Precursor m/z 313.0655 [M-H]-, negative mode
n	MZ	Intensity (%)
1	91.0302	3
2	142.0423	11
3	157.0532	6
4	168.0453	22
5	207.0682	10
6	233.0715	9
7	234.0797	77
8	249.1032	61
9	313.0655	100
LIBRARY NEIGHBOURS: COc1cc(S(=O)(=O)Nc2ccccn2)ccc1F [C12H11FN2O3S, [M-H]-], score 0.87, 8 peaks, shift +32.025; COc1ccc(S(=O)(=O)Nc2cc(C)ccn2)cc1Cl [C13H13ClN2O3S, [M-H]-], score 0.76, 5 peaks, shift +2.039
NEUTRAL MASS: 314.0725
FORMULA: C16H14N2O3S
FRAGMENTS: 142.0423 C10H6O-, 91.0302 C5H3N2-
RDBE: 11
GROUPS: methoxy; sulfonamide; benzene ring; pyridine
SMILES: COc1ccc2cc(S(=O)(=O)Nc3ccccn3)ccc2c1
INSTRUMENT: Orbitrap ID-X, MSn scans merged into one pseudo-MS2
COLLISION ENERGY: NCE 20/30/40/60 merged
